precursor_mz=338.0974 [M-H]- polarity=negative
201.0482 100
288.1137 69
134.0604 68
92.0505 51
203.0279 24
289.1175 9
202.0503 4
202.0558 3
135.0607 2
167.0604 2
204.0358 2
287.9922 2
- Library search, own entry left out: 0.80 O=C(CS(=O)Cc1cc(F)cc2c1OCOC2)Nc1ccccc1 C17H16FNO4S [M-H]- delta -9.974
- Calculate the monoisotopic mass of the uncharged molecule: 339.1041
- Candidate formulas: C18H17N3O2S (+1.6 ppm), C10H18F5N3O2S (+2.0 ppm), C9H16F2N7O3P (+7.8 ppm); 73 CHNOPSFCl formulas within 10 ppm
- Molecular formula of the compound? C18H17N3O2S
- Which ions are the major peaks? 201.0482 C11H9N2S-, 134.0604 C8H8NO-, 92.0505 C6H6N-
- Interpret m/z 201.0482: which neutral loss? C7H7NO2
- Chemical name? N-phenyl-2-{[4-(1H-pyrazol-1-yl)phenyl]methanesulfinyl}acetamide
- Connectivity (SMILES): O=C(CS(=O)Cc1ccc(-n2cccn2)cc1)Nc1ccccc1
- Instrument: Bruker timsTOF Pro 2
- Collision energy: 20 eV
- Collision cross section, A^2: 184.8
